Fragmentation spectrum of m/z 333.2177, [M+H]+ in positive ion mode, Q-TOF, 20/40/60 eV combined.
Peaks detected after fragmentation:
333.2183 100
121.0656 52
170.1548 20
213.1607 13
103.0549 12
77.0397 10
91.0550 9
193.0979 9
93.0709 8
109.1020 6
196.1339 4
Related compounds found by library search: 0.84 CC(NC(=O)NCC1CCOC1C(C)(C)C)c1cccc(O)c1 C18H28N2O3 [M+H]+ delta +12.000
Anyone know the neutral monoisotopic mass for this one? 332.2100
Formula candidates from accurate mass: C19H28N2O3 (+1.3 ppm), C12H25FN8O2 (+5.9 ppm), C17H27F3N2O (+8.7 ppm), C16H32N2O3S (-8.9 ppm); 18 CHNOPSFCl formulas within 10 ppm
Anyone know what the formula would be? C19H28N2O3
Major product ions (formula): 213.1607 C11H21N2O2+, 193.0979 C10H13N2O2+, 170.1548 C10H20NO+, 121.0656 C8H9O+, 103.0549 C8H7+, 93.0709 C7H9+, 91.0550 C7H7+, 77.0397 C6H5+
Any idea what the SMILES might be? CC(NC(=O)N1CC2(CCOCC2)C1C(C)C)c1cccc(O)c1
